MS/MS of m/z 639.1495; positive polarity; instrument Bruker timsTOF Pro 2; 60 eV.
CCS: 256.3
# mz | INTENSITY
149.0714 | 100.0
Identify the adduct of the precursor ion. [2M+H]+. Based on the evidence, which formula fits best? C15H14ClN3O3. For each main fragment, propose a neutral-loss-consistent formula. 149.0714 C8H9N2O+. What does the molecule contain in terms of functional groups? carboxylic acid, amide, benzene ring, pyrazole, aryl chloride. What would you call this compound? 3-chloro-5-(4,5,6,7-tetrahydro-1H-indazole-3-amido)benzoic acid. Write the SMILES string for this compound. O=C(O)c1cc(Cl)cc(NC(=O)c2n[nH]c3c2CCCC3)c1.
